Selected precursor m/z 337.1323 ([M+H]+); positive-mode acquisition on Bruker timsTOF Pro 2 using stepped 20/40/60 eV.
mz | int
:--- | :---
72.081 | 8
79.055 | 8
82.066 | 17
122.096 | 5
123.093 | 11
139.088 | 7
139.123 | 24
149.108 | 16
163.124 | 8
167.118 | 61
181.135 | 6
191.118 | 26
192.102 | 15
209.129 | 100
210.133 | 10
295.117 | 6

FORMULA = C17H21ClN2O3
SMILES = CC(C)(Oc1ccc(Cl)cc1)C(=O)N1C2CCC1CC(=O)NC2
